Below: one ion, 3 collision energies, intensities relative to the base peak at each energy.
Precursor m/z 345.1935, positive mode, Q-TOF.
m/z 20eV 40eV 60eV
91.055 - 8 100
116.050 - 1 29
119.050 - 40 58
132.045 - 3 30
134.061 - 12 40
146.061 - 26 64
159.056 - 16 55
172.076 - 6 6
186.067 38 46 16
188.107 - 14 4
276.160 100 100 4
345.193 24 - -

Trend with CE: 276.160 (C16H22NO3+) dominant early, 91.055 (C7H7+) dominant late.
1. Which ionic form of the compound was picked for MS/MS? [M+H]+
2. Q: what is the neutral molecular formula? C18H24N4O3
3. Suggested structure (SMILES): COCC1CN(C(=O)c2ccccc2Cn2cncn2)CC(C)(C)O1
